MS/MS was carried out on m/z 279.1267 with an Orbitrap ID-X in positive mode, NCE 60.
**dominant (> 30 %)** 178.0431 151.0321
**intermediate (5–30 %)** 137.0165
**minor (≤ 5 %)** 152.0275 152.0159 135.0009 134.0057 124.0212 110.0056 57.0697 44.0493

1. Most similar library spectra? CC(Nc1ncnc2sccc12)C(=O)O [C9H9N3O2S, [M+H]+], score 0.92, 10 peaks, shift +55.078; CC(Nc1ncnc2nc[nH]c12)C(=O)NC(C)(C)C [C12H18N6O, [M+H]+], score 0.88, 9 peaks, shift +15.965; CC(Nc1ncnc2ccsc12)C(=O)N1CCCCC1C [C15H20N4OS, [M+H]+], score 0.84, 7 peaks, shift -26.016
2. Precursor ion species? [M+H]+
3. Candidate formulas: C13H18N4OS (-2.5 ppm), C7H17F3N4O4 (-2.8 ppm), C14H24Cl2O (-3.6 ppm); 11 CHNOPSFCl formulas within 5 ppm
4. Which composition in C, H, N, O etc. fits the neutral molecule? C13H18N4OS
5. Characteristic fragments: 57.0697 = butyl cation
6. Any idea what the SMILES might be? CC(Nc1ncnc2ccsc12)C(=O)NC(C)(C)C
